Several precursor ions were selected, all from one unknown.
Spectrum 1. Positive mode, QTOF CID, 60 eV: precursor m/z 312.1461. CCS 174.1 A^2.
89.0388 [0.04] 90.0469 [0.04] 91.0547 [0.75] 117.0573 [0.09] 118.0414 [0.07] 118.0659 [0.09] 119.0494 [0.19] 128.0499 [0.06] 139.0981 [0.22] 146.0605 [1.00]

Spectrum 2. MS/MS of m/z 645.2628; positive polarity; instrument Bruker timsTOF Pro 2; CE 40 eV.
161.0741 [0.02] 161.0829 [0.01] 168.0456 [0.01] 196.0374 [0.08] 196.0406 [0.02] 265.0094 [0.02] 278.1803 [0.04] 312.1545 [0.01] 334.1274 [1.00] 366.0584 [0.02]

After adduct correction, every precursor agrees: 311.1388 from 312.1461 as [M+H]+, 311.1368 from 645.2628 as [2M+Na]+.
Formula:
C16H17N5O2
Major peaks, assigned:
from the [2M+Na]+ precursor, 334.1274 C16H17N5NaO2+; 196.0374 C10H7NNaO2+
What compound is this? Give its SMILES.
c12ccccc1C(=O)N(CC(=O)Nc1nnc(C3CC3)n1C)C2
